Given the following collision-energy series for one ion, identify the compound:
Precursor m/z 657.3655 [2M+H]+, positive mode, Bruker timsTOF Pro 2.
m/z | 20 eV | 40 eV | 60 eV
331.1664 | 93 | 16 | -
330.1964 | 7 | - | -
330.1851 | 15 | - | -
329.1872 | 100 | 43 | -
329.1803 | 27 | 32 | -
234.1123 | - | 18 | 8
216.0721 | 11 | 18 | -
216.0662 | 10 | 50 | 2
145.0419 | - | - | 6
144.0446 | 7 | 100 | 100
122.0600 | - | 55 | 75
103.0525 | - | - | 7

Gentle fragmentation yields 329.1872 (C19H25N2O3+) as the main ion, while stronger fragmentation makes 144.0446 (C9H6NO+) the main ion.
So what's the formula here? C19H24N2O3
Predicted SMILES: COc1cc2c(cc1OC)CCN(C(=O)c1ccc(C)n1C)CC2
